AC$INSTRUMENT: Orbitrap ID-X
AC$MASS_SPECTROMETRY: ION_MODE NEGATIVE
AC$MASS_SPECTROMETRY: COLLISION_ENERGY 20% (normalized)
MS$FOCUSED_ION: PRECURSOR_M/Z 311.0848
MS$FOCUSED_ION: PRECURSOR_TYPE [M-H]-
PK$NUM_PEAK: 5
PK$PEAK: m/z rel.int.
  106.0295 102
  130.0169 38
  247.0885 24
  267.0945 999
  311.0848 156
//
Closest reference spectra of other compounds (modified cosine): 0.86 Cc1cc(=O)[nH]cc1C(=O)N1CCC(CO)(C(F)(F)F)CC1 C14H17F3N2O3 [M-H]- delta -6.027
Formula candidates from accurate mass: C14H14F2N2O4 (-0.3 ppm), C11H18ClF5O2 (+1.7 ppm), C9H17F5N2O2S (-3.2 ppm); 30 CHNOPSFCl formulas within 5 ppm
Candidate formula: C14H14F2N2O4
Peak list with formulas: 267.0945 C13H13F2N2O2-; 130.0169 C7H2N2O-; 106.0295 C6H4NO-
Report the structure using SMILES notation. C=CCC(C)(NC(=O)c1cc2occ(C(=O)O)c2[nH]1)C(F)F
What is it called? 5-[(1,1-difluoro-2-methylpent-4-en-2-yl)carbamoyl]-4H-furo[3,2-b]pyrrole-3-carboxylic acid
